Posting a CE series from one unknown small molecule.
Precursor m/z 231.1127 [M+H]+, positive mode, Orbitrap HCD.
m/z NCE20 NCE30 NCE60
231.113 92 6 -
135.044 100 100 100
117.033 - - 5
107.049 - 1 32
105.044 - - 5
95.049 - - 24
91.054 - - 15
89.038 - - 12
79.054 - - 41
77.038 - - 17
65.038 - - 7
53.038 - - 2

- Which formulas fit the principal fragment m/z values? 135.044 C8H7O2+; 107.049 C7H7O+; 95.049 C6H7O+; 91.054 C7H7+; 89.038 C7H5+; 79.054 C6H7+; 77.038 C6H5+
- Which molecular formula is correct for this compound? C13H14N2O2
- 2D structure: n1c(C)cc(C)n1Cc1cccc(C(=O)O)c1
